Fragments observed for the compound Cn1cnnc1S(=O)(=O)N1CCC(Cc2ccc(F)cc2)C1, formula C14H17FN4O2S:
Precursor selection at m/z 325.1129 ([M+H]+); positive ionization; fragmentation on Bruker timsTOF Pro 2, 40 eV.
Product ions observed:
DOMINANT (>30%): m/z 84.056 [C3H6N3+], 109.046 [C7H6F+], 149.077 [C10H10F+]
INTERMEDIATE (5-30%): m/z 135.061 [C9H8F+], 150.076, 161.077 [C11H10F+], 163.029 [C3H7N4O2S+], 163.092 [C11H12F+], 175.029, 178.103 [C11H13FN+], 325.114 [C14H18FN4O2S+]
MINOR (<5%): m/z 82.066 [C5H8N+], 83.048, 111.067, 129.071, 146.002 [C3H4N3O2S+], 146.053 [C10H7F+], 147.061 [C10H8F+], 148.068 [C10H9F+], 261.152
Ion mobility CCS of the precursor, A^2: 164.2
